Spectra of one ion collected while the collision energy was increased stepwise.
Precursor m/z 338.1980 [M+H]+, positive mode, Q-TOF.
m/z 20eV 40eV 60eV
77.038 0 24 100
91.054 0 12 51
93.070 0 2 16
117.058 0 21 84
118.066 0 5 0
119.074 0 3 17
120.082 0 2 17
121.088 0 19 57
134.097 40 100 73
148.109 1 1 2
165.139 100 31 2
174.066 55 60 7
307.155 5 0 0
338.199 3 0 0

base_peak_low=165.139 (C10H17N2+); base_peak_high=77.038 (C6H5+)
Fragments	174.066 C9H8N3O+; 165.139 C10H17N2+; 134.097 C9H12N+; 121.088 C8H11N+; 120.082 C8H10N+; 119.074 C8H9N+; 117.058 C8H7N+; 93.070 C7H9+
Formula	C19H23N5O
Smiles	CN(Cc1cccc(N(C)C)c1)Cc1c(O)nnn1-c1ccccc1
